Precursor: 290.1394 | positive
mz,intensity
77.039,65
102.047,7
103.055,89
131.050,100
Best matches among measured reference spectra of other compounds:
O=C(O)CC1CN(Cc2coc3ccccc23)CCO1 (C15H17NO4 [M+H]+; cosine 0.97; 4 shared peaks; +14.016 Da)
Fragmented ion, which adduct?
[M+H]+
Determine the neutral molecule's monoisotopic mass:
289.1314
Formulas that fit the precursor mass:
C16H19NO4 (+2.5 ppm), C14H24FNS2 (-4.5 ppm), C13H23NO4S (-9.2 ppm); 22 CHNOPSFCl formulas within 10 ppm
Which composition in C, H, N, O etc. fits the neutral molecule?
C16H19NO4
MS2 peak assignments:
131.050 C9H7O+; 103.055 C8H7+; 102.047 C8H6+; 77.039 C6H5+
Key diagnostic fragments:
77.039 = phenyl
Assigned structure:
COC(=O)C1C(O)CCCN1Cc1coc2ccccc12
Which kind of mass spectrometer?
Bruker timsTOF Pro 2
CE:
60 eV
CCS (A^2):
165.3
